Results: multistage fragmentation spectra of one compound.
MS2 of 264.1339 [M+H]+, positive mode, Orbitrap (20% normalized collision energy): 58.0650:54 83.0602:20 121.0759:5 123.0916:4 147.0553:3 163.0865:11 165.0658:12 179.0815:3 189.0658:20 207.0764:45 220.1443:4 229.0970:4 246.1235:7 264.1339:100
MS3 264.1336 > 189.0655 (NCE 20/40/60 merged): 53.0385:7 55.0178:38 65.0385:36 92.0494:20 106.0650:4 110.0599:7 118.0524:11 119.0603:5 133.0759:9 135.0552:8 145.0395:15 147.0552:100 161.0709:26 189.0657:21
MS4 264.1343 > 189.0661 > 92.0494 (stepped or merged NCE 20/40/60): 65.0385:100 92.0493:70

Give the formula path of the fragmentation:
C13H18N3O3+ -(C3H9NO)-> C10H9N2O2+ -(C4H3NO2)-> C6H6N+
- Provide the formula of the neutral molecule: C13H17N3O3
- Structure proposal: Cn1nccc1C1C(C(=O)O)CCC(=O)N1C1CC1
